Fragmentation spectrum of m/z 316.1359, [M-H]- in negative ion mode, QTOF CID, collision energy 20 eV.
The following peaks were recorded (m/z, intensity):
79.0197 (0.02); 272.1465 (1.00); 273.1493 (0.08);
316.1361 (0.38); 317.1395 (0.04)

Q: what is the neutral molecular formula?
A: C18H20FNO3
Q: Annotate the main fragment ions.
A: 272.1465 C17H19FNO-
Q: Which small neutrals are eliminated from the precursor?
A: CO2 (carbon dioxide) to 272.1465
Q: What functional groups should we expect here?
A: carboxylic acid, tertiary amine, benzene ring, piperidine, furan, aryl fluoride
Q: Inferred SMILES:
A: O=C(O)c1ccoc1CN1CCC(Cc2cccc(F)c2)CC1
